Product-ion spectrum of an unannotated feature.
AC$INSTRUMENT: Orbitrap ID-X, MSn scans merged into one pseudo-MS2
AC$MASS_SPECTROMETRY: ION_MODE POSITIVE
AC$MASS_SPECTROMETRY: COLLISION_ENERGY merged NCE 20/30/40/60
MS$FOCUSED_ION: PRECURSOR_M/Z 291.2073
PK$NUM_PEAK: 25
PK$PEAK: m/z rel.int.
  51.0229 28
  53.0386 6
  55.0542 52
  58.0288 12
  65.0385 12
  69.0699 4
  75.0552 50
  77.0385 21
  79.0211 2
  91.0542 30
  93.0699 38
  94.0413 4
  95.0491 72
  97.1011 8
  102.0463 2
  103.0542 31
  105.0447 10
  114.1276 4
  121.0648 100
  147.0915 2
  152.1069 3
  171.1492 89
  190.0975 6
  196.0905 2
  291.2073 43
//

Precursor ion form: [M+H]+
Annotate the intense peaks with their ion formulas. 171.1492 C9H19N2O+; 121.0648 C8H9O+; 95.0491 C6H7O+; 75.0552 C2H7N2O+; 55.0542 C4H7+
Neutral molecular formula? C17H26N2O2
Inferred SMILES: CC(c1cccc(O)c1)N(C)C(=O)NC1CCCCCC1
